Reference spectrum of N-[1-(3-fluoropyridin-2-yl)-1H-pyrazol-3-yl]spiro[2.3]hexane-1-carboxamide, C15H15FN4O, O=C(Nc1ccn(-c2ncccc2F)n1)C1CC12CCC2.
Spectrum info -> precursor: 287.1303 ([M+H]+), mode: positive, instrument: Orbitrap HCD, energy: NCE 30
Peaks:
79.054	30	C6H7+
81.070	221	C6H9+
98.096	30	C6H12N+
109.065	91	C7H9O+
162.046	25	C8H5FN3+
179.073	999	C8H8FN4+
189.057	56	C9H6FN4+
191.073	35	C9H8FN4+
203.073	33	C10H8FN4+
205.052	242	C9H6FN4O+
207.068	26	C9H8FN4O+
241.089	313	C13H10FN4+
245.120	67	C13H14FN4+
259.099	318	C13H12FN4O+
269.120	288	C15H14FN4+
287.131	129	C15H16FN4O+
